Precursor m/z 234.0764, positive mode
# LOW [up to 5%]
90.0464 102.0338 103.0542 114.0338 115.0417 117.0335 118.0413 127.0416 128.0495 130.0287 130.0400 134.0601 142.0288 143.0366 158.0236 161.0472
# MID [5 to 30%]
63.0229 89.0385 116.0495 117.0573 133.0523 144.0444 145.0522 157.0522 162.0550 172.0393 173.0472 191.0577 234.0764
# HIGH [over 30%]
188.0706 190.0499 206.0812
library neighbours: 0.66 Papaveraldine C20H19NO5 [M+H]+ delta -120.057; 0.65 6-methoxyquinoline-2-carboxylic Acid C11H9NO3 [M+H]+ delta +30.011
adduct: [M+H]+
candidate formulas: C12H11NO4 (+1.4 ppm), C10H13F2NOS (+2.3 ppm), C7H14F3NO2S (-2.6 ppm), C9H12FNO5 (-3.5 ppm), C13H7N5 (-4.4 ppm)
formula: C12H11NO4
fragments: 206.0812 C11H12NO3+, 190.0499 C10H8NO3+, 188.0706 C11H10NO2+
smiles: COc1cc2ccc(C(=O)O)nc2cc1OC
instrument: Orbitrap ID-X, MSn scans merged into one pseudo-MS2
collision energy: stepped or merged NCE 20/30/40/60
